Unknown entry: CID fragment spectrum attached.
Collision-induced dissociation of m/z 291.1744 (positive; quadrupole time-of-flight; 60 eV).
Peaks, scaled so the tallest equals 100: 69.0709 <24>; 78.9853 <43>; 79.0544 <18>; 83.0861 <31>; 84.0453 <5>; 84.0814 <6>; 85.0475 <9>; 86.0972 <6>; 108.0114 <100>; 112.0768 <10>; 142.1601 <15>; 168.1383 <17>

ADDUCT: [M+H]+
NEUTRAL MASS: 290.1664
PRECURSOR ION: C13H27N2O3S+
FRAGMENTS: 168.1383 C10H18NO+; 142.1601 C9H20N+; 112.0768 C6H10NO+; 108.0114 C2H6NO2S+; 83.0861 C6H11+; 79.0544 C6H7+; 78.9853 CH3O2S+; 69.0709 C5H9+
FORMULA: C13H26N2O3S
RDBE: 2
GROUPS: amide, sulfonamide, pyrrolidine
SMILES: CC(C)(C)CC1CCCN1C(=O)CCNS(C)(=O)=O
